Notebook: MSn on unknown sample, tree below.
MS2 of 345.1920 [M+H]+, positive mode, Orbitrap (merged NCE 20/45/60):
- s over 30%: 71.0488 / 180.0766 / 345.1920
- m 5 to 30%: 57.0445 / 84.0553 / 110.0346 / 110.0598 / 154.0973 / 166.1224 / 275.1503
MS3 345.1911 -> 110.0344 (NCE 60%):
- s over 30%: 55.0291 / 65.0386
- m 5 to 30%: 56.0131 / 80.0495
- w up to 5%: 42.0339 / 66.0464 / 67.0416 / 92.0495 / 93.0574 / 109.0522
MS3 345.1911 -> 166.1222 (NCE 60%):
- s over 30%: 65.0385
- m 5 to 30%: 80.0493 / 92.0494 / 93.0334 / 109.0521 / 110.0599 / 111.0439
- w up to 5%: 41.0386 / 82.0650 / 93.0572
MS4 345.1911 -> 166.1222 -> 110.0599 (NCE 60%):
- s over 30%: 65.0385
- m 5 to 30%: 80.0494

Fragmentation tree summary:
C18H25N4O3+ -(C14H21NO2)-> C4H4N3O+
C18H25N4O3+ -(C8H9N3O2)-> C10H16NO+ -(C4H8)-> C6H8NO+
{"formula": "C18H24N4O3", "smiles": "CCCCOc1ccc(NC(=O)Nc2cnn(C3CCOC3)c2)cc1"}
